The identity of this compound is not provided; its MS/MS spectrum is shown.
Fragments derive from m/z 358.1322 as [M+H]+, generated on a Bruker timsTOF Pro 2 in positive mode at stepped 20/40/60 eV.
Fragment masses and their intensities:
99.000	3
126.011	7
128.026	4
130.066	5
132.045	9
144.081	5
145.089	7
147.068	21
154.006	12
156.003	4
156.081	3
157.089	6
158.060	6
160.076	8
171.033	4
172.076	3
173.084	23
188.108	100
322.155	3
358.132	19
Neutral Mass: 357.1244
Precursor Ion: C19H21ClN3O2+
Fragments: 188.108 C12H14NO+, 154.006 C7H5ClNO+, 132.045 C8H6NO+
Diagnostic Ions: 130.066 = indolylmethyl (quinolinium)
Formula: C19H20ClN3O2
Rdbe: 11
Groups: amide, methoxy, benzene ring, pyridine, indole, aryl chloride
Smiles: COc1ccc2[nH]cc(C(C)CNC(=O)c3cnc(C)cc3Cl)c2c1
